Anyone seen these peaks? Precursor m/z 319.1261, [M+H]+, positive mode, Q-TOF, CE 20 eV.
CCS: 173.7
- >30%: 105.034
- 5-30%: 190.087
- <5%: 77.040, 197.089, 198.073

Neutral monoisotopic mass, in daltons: 318.1180
Molecular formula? C17H16F2N2O2
Which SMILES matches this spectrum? O=C(CCCNC(=O)c1ccccc1)Nc1c(F)cccc1F
